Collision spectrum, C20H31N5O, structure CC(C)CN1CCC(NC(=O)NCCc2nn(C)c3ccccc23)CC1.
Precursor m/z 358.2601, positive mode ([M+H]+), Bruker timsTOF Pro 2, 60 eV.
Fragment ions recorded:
84.082; 53 (C5H10N+) / 117.058; 8 / 119.061; 15 (C7H7N2+) / 127.088; 20 (C6H11N2O+) / 140.144; 31 (C9H18N+) / 144.069; 22 (C9H8N2+) / 159.093; 100 (C10H11N2+) / 183.150; 24 (C10H19N2O+)
CCS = 188.4
